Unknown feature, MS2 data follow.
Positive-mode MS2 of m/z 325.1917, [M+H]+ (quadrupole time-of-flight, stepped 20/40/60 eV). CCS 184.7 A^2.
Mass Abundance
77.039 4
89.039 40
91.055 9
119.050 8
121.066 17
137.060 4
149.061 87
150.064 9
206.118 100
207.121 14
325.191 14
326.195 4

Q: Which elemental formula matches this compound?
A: C20H24N2O2
Q: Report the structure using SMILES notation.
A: COCc1cccc(C(=O)NCC(C)N2CCc3ccccc32)c1
